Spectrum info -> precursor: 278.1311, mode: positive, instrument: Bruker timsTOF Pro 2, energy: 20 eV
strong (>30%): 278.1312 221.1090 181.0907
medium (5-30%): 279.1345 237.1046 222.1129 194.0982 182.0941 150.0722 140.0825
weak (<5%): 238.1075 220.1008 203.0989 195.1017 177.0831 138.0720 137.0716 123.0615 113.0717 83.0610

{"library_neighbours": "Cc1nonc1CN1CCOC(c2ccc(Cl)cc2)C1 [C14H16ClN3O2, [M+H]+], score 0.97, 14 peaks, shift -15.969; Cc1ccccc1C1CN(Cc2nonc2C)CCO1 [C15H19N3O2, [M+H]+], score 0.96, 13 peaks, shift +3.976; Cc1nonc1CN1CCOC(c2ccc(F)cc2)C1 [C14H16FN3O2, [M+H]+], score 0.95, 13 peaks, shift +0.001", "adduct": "[M+H]+", "candidate_formulas": "C6H18ClF2N7O (+3.2 ppm), C14H16FN3O2 (+4.2 ppm), C9H16F5N3O (+8.9 ppm), C12H24NO2PS (-9.8 ppm); 20 CHNOPSFCl formulas within 10 ppm", "formula": "C14H16FN3O2", "precursor_ion": "C14H17FN3O2+", "fragments": "194.0982 C11H13FNO+; 181.0907 C10H12FNO+; 150.0722 C9H9FN+", "rdbe": "8", "smiles": "Cc1nonc1CN1CCOC(c2cccc(F)c2)C1", "name": "2-(3-fluorophenyl)-4-[(4-methyl-1,2,5-oxadiazol-3-yl)methyl]morpholine"}
